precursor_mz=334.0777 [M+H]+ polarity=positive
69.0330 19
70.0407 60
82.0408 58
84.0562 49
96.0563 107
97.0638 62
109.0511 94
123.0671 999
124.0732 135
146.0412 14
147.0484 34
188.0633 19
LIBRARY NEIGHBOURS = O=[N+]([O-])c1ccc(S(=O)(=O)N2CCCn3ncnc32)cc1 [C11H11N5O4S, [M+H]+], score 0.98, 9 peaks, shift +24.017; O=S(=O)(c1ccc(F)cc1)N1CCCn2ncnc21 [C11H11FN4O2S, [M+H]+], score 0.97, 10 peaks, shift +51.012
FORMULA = C14H12FN5O2S
FRAGMENTS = 123.0671 C5H7N4+; 109.0511 C4H5N4+; 70.0407 C2H4N3+
SMILES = O=S(=O)(c1cnc2ccc(F)cc2c1)N1CCCn2ncnc21
INSTRUMENT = Bruker timsTOF Pro 2
COLLISION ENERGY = 60 eV
CCS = 171.4
